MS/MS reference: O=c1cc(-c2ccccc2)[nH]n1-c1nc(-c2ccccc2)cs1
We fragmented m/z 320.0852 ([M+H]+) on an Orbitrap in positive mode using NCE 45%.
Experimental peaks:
320.0851 (18, C18H14N3OS+), 278.0748 (7), 259.1105 (8), 203.0274 (100), 189.0481 (31), 177.0481 (17), 175.0326 (21), 162.0372 (31, C9H8NS+), 158.0712 (7), 148.0215 (30), 146.0600 (93), 144.0443 (15, C9H6NO+), 135.0263 (11), 134.0184 (13), 131.0604 (6, C8H7N2+), 118.0651 (6), 117.0573 (5), 116.0494 (22), 104.0494 (74), 103.0542 (60)
